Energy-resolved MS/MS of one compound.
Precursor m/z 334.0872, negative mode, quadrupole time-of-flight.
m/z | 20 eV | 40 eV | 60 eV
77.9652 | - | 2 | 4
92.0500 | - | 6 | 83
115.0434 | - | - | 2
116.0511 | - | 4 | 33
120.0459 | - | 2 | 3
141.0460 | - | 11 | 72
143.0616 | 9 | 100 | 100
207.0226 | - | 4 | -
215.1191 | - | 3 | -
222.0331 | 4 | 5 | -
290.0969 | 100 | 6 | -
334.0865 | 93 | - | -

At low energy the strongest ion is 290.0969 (C14H16N3O2S-), but at high energy 143.0616 (C9H7N2-) outgrows it.
1. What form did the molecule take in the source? [M-H]-
2. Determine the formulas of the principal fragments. 290.0969 C14H16N3O2S-; 143.0616 C9H7N2-; 141.0460 C9H5N2-; 92.0500 C6H6N-
3. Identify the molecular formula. C15H17N3O4S
4. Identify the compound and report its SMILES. CC1(C(=O)O)CCN(S(=O)(=O)c2cnn(-c3ccccc3)c2)C1
